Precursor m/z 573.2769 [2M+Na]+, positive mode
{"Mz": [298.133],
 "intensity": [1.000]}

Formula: C15H18FN3O
Instrument: Bruker timsTOF Pro 2
Collision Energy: 20 eV
Ccs: 229.2
